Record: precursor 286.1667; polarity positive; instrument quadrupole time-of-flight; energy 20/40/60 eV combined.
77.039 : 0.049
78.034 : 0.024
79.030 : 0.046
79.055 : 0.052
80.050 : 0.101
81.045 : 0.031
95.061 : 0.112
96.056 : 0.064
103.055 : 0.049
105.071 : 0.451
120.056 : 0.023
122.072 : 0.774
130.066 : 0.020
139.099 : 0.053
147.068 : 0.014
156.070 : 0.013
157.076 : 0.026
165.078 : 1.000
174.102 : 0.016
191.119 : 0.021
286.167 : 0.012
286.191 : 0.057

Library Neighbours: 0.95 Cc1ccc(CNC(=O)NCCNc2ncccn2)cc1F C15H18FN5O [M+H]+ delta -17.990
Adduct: [M+H]+
Formula: C15H19N5O
Fragments: 165.078 C7H9N4O+, 139.099 C6H11N4+, 122.072 C6H8N3+, 105.071 C8H9+, 96.056 C4H6N3+
Diagnostic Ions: 77.039 = phenyl
Smiles: c1ccnc(NCCNC(=O)NCc2ccc(C)cc2)n1
Name: 3-[(4-methylphenyl)methyl]-1-{2-[(pyrimidin-2-yl)amino]ethyl}urea
